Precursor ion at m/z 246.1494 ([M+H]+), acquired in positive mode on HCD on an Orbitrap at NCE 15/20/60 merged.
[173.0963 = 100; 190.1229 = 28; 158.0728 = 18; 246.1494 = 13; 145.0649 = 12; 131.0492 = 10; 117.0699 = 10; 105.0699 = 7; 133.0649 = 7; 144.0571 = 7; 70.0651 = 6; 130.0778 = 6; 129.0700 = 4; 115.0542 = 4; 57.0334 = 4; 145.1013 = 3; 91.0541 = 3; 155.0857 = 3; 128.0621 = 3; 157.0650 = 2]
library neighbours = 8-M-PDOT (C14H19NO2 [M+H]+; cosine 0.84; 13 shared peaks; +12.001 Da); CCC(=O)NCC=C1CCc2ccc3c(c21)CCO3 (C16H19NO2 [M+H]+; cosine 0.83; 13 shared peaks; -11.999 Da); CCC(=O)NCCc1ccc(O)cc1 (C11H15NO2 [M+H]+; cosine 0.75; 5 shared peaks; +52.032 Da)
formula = C15H19NO2
class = Organoheterocyclic compounds / Coumarans
smiles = CCC(=O)NCC1CC1c1cccc2c1CCO2
name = Tasimelteon
